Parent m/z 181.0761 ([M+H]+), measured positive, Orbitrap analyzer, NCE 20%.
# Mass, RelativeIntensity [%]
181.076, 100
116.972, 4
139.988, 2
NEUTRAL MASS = 180.0687
FORMULA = C12H8N2
